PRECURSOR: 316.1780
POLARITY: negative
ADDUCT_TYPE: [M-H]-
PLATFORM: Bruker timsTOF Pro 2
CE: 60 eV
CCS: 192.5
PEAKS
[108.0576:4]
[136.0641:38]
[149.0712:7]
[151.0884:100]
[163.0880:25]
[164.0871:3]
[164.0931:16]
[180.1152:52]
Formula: C16H23N5O2
Smiles: CCc1n[nH]c(=O)c(CNC(=O)NCCn2cccc2)c1CC
